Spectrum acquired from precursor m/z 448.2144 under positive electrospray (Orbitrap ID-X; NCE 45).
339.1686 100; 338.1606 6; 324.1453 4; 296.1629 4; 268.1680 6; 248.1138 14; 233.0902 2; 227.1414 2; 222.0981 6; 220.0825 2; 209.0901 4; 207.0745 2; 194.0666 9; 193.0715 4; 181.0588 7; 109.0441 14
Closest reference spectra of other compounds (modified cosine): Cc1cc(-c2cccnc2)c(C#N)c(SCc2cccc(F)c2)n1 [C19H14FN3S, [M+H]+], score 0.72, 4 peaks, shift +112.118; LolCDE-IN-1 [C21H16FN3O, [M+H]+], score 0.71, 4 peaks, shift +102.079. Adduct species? [M+H]+. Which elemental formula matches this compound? C25H26FN5O2. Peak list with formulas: 339.1686 C18H21N5O2+; 248.1138 C11H14N5O2+; 194.0666 C7H8N5O2+; 181.0588 C6H7N5O2+; 109.0441 C7H6F+. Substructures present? benzene ring; piperidine; imidazole; pyrimidine; aryl fluoride. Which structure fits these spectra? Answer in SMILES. Cn1c(=O)[nH]c(=O)c2c1nc(N1CCC(Cc3ccccc3)CC1)n2Cc1ccccc1F.
